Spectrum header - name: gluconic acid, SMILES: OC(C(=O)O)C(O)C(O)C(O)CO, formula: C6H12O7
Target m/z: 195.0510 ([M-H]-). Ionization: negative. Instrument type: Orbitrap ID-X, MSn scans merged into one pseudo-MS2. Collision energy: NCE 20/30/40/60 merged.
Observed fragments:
• 41.003 → 3
• 43.019 → 2
• 44.998 → 3
• 55.019 → 3
• 57.034 → 22
• 59.013 → 26
• 71.014 → 10
• 72.993 → 7
• 75.008 → 100
• 85.029 → 9
• 87.008 → 15
• 89.024 → 7
• 99.008 → 23
• 101.024 → 2
• 129.019 → 57
• 159.030 → 5
• 177.040 → 6
• 195.050 → 91
